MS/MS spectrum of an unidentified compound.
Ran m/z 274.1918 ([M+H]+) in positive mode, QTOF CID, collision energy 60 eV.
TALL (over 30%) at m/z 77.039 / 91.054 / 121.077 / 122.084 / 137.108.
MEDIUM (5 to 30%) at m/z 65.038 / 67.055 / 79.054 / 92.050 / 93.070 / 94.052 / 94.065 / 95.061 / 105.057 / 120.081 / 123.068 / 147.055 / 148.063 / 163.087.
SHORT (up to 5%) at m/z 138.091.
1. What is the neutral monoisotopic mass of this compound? 273.1841
2. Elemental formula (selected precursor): C16H24N3O+
3. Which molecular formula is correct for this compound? C16H23N3O
4. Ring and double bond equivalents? 7
5. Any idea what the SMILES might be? CC(C)c1ccc(NC(=O)C2CC3CC(N)C3C2)cn1
6. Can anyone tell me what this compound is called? 6-amino-N-[6-(propan-2-yl)pyridin-3-yl]bicyclo[3.2.0]heptane-3-carboxamide
